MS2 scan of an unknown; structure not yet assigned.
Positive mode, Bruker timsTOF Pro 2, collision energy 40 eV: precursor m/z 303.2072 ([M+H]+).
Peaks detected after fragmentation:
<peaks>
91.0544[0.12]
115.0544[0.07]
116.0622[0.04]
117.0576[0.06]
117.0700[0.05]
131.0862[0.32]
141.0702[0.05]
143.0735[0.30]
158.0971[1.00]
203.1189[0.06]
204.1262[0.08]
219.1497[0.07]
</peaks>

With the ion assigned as [M+H]+, the free molecule has mass 303.2072 - 1.0073 = 302.1999.
Mass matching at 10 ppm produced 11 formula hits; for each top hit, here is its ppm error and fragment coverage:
C11H26N8S -0.6 ppm, 5%
C18H26N2O2 +1.6 ppm, 100%
C8H24F2N8O2 +3.0 ppm, 50%
C13H27ClN6 +4.5 ppm, 10%
C11H23FN8O +6.7 ppm, 33%
Consensus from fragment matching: C18H26N2O2 (+1.6 ppm error, RDBE 7).
Fragment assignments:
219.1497 C13H19N2O+, loss of C5H8O
204.1262 C12H16N2O+, loss of C6H11O
158.0971 C11H12N+, loss of C7H15NO2
143.0735 C10H9N+, loss of C8H18NO2
131.0862 C10H11+, loss of C8H16N2O2
115.0544 C9H7+, loss of C9H20N2O2
91.0544 C7H7+, loss of C11H20N2O2; benzyl/tropylium
Possible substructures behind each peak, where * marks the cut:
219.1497 *N(CCO)Cc1ccccc1C(C)(C)C#N
158.0971 *Cc1ccccc1C(C)(C)C#N
143.0735 *c1ccccc1C(C)(C)C#N
131.0862 *Cc1ccccc1C(*)(C)C
This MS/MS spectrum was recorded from CC(C)(C#N)c1ccccc1CN(CCO)C1CCOCC1, which has the formula C18H26N2O2.
